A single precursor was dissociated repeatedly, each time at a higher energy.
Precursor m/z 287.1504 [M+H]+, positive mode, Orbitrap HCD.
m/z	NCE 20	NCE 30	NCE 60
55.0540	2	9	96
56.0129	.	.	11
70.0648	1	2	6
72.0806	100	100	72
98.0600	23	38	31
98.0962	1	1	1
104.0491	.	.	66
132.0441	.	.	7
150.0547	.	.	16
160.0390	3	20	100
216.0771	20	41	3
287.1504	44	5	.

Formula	C15H18N4O2
Smiles	C(=O)(Nc1cc(-c2nc(C)no2)ccc1C)N1CCCC1
